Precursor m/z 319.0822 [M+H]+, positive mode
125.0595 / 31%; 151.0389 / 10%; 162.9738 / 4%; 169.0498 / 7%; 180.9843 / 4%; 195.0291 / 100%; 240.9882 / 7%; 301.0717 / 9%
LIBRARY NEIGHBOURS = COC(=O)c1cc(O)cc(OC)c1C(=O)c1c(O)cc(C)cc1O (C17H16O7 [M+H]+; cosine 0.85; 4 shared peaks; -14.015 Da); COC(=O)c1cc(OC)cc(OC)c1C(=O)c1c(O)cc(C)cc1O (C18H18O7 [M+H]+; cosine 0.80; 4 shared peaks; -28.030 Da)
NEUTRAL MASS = 318.0740
CANDIDATE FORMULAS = C9H11F5N4O3 (-0.7 ppm), C12H11ClN8O (+1.5 ppm), C16H14O7 (+3.1 ppm), C12H13F3N4OS (-4.1 ppm); 41 CHNOPSFCl formulas within 5 ppm
FORMULA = C16H14O7
RDBE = 10
CLASS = Benzophenones
NP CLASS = Polyketides > Aromatic polyketides > Benzophenones
SMILES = COC(=O)c1cc(O)cc(O)c1C(=O)c1c(O)cc(C)cc1O
NAME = methyl 2-(2,6-dihydroxy-4-methylbenzoyl)-3,5-dihydroxybenzoate
REPORTED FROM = Aspergillus wentii
INSTRUMENT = Orbitrap ID-X
COLLISION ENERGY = NCE 15
